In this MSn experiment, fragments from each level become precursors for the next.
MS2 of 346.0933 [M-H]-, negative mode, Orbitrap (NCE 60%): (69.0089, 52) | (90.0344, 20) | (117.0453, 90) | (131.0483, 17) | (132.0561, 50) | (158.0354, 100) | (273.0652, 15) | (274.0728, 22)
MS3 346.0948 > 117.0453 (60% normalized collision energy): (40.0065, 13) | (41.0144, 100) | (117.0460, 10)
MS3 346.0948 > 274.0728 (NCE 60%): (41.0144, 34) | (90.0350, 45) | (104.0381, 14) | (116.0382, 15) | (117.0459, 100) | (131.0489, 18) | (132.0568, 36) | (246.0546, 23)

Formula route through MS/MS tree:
C18H12N5O3- -(C11H7N3O3)-> C7H5N2-
{"formula": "C18H13N5O3", "smiles": "Cc1nc(-c2cccc(NC(=O)c3ccc(-c4ncon4)cc3)c2)no1"}
